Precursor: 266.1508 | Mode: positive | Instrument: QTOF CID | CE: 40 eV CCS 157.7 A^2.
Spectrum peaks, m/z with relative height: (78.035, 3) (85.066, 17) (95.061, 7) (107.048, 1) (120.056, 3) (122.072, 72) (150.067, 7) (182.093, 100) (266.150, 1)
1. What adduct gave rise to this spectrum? [M+H]+
2. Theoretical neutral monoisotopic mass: 265.1426
3. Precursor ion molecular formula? C13H20N3O3+
4. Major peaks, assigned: 182.093 C8H12N3O2+, 122.072 C6H8N3+, 85.066 C5H9O+
5. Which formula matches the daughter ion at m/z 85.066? C5H9O+
6. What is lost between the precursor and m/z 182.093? C5H8O
7. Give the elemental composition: C13H19N3O3
8. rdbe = 6
9. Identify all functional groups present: ester; methoxy
10. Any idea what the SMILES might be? COC(=O)C1CCn2c(nnc2C2(C)CCCO2)C1
